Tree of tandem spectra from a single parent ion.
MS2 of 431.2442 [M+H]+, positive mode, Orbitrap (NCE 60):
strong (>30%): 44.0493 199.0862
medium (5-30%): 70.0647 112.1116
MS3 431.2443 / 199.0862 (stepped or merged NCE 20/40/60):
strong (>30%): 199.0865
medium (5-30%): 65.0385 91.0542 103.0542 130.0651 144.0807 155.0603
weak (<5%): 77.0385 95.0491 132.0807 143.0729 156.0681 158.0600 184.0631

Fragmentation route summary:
C26H31N4O2+, minus C14H20N2O gives C12H11N2O+
Which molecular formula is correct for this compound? C26H30N4O2. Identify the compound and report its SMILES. Cc1ccccc1-n1ncc(C(=O)NC2CC3(CCN(C)CC3)Oc3ccccc32)c1C.
